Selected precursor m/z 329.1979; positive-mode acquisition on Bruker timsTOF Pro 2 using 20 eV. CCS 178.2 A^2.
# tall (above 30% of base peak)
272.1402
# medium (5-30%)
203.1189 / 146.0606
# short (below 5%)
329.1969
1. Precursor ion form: [M+H]+
2. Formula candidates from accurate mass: C15H25FN4O3 (-1.4 ppm), C9H26FN8O2P (+1.8 ppm), C18H24N4O2 (+2.1 ppm), C12H26F2N4O4 (-4.8 ppm); 29 CHNOPSFCl formulas within 10 ppm
3. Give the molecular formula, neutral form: C18H24N4O2
4. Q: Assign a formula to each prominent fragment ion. 272.1402 C15H18N3O2+; 203.1189 C12H15N2O+; 146.0606 C9H8NO+
5. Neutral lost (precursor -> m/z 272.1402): C3H7N
6. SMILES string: CC(C)Cc1noc(CNc2cc(C(=O)NC3CC3)ccc2C)n1
